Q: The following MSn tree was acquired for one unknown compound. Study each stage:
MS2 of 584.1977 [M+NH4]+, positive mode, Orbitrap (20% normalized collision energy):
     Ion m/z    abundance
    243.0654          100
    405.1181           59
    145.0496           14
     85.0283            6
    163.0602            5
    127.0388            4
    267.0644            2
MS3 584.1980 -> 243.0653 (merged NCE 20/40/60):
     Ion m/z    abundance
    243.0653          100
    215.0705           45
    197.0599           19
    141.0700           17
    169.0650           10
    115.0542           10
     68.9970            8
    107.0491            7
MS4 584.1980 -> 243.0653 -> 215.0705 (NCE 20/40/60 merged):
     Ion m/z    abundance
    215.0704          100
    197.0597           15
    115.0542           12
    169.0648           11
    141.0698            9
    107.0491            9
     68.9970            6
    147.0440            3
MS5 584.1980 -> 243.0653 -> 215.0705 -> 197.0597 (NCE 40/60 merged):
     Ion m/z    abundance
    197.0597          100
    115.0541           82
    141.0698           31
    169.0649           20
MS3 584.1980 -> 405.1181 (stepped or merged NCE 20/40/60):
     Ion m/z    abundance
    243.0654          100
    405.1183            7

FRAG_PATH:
C26H34NO14+ -(C12H23NO10)-> C14H11O4+ -(CO)-> C13H11O3+ -(H2O)-> C13H9O2+
C26H34NO14+ -(C6H13NO5)-> C20H21O9+
formula: C26H30O14
name: Mulberroside F
smiles: OCC1OC(Oc2cc(O)cc(-c3cc4ccc(OC5OC(CO)C(O)C(O)C5O)cc4o3)c2)C(O)C(O)C1O
